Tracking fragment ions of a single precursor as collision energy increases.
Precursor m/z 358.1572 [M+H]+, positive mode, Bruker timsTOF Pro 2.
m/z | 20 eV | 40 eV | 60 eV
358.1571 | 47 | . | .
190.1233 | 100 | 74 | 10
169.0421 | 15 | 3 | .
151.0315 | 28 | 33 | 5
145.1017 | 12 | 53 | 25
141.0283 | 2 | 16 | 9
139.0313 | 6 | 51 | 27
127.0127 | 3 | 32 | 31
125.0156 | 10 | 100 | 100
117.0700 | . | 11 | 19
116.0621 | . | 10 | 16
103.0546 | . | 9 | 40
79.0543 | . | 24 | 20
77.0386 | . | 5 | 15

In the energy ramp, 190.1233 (C12H16NO+) starts as the base peak and 125.0156 (C7H6Cl+) ends as it.
1. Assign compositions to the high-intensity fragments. 190.1233 C12H16NO+, 169.0421 C9H10ClO+, 151.0315 C9H8Cl+, 145.1017 C11H13+, 139.0313 C8H8Cl+, 125.0156 C7H6Cl+, 117.0700 C9H9+, 116.0621 C9H8+
2. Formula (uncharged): C21H24ClNO2
3. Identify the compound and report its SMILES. O=C(NC(CCO)c1ccc(Cl)cc1)C1C2C3CC4C5C3CC2C5C41
4. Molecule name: N-[1-(4-chlorophenyl)-3-hydroxypropyl]pentacyclo[5.4.0.0^{2,6}.0^{3,10}.0^{5,9}]undecane-8-carboxamide
